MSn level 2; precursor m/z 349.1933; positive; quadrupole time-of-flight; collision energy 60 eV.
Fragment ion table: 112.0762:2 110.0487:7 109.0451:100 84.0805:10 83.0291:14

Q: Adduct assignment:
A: [M+H]+
Q: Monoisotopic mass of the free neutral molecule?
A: 348.1849
Q: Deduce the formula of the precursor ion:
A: C19H26FN2O3+
Q: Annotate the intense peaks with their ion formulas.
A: 109.0451 C7H6F+; 84.0805 C5H10N+
Q: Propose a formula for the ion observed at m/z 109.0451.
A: C7H6F+
Q: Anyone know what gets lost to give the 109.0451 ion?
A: C12H20N2O3
Q: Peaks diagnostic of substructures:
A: 109.0451 = fluorobenzyl; 84.0805 = tetrahydropyridinium (piperidine type)
Q: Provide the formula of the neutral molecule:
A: C19H25FN2O3
Q: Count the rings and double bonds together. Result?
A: 8
Q: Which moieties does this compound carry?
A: amide, lactam, benzene ring, piperidine, aryl fluoride
Q: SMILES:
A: C1NC(=O)CCC1(C)C(=O)N1CCCC(OCc2ccccc2F)C1
